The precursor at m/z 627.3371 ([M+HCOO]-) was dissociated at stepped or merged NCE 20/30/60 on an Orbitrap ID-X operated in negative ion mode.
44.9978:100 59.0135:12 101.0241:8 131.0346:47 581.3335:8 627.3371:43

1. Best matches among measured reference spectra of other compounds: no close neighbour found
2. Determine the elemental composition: C31H50O10
3. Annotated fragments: 581.3335 C31H49O10-; 131.0346 C5H7O4-; 101.0241 C4H5O3-; 59.0135 C2H3O2-; 44.9978 CHO2-
4. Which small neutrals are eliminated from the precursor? CH2O2 (formic acid from the adduct) to 581.3335
5. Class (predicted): Prenol lipids / Terpene glycosides
6. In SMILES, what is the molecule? C=CC1(C)C=C2CCC3C(C)(C)C(OC4OC(CO)C(O)C4O)CCC3(C)C2CC1OC1OC(C)C(O)C(O)C1O
